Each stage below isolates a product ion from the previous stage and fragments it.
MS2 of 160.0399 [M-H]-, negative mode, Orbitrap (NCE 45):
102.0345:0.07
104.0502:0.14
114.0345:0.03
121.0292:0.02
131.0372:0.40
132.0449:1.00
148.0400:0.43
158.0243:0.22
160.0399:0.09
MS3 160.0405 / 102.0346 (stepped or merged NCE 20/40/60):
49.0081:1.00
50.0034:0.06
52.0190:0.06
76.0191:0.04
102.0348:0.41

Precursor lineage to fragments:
C9H6NO2-, minus C2H2O2 gives C7H4N-
{"formula": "C9H7NO2", "np_class": "Alkaloids; Tryptophan alkaloids; Simple indole alkaloids", "smiles": "O=Cc1c[nH]c2cccc(O)c12", "name": "4-hydroxy-1H-indole-3-carbaldehyde", "reported_from": "Arabidopsis thaliana"}
